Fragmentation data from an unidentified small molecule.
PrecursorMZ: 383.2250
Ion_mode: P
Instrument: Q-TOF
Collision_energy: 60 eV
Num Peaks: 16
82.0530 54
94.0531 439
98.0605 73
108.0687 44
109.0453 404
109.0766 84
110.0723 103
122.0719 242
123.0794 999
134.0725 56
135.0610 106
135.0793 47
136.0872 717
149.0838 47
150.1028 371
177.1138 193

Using [M+H]+, the arithmetic 383.2250 - 1.0073 gives 382.2177 Da for M.
formula_candidates=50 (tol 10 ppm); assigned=C22H27FN4O; error=+2.2 ppm; rdbe=11
Here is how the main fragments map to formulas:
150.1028 C8H12N3+, loss of C14H16FNO
136.0872 C7H10N3+, loss of C15H18FNO
123.0794 C8H11O+, loss of C14H17FN4
109.0453 C7H6F+, loss of C15H22N4O; fluorobenzyl
94.0531 C5H6N2+, loss of C17H22FN2O
This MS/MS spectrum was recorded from Cc1nccc(N2CCN(C(=O)C3(c4cccc(F)c4)CCCCC3)CC2)n1, which has the formula C22H27FN4O.
